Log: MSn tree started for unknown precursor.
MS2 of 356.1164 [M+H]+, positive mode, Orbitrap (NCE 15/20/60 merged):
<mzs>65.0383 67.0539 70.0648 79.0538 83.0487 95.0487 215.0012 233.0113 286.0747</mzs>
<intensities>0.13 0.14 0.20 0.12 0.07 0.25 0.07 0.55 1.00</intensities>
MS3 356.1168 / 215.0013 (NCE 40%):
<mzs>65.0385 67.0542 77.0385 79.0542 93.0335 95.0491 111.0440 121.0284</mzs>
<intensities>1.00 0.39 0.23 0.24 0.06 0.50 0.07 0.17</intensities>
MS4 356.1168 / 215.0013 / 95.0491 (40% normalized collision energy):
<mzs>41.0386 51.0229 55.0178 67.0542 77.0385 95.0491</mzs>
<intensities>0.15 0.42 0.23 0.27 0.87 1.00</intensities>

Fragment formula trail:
C16H22NO6S+, minus C8H15NO gives C8H7O5S+, minus C2O4S gives C6H7O+
Formula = C16H21NO6S
Smiles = COc1cc(C(=O)O)ccc1S(=O)(=O)N(CC1CCOC1)C1CC1
